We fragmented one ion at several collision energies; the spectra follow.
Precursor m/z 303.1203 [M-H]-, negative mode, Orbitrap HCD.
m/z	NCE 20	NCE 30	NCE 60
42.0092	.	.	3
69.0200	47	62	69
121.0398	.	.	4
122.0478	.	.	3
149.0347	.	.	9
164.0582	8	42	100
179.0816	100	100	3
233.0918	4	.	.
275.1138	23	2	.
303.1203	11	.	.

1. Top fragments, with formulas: 69.0200 CHN4-
2. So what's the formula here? C13H16N6O3
3. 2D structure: COc1ccc(NC(C)=O)cc1NC(=O)CCn1cnnn1
